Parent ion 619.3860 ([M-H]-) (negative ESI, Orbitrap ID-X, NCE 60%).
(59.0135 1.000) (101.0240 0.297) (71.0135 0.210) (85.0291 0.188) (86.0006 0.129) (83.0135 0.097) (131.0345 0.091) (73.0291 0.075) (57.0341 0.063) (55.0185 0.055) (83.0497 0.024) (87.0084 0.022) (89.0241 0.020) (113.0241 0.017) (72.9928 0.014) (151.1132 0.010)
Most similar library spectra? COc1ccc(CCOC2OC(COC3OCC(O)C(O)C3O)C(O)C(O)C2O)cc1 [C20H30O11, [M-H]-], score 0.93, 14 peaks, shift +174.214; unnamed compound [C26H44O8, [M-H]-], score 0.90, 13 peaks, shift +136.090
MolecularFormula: C35H56O9
Fragment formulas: 131.0345 C5H7O4-; 101.0240 C4H5O3-; 86.0006 C3H2O3-; 85.0291 C4H5O2-; 83.0135 C4H3O2-; 73.0291 C3H5O2-; 71.0135 C3H3O2-; 59.0135 C2H3O2-
Functional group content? carboxylic acid; alcohol; glycoside; steroid-type tetracycle
Molecular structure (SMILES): CC(=CCCC(C)C1CC(O)C2(C)C3CCC4C(C)(C)C(OC5OCC(O)C(O)C5O)CCC45CC35CC(O)C12C)C(=O)O
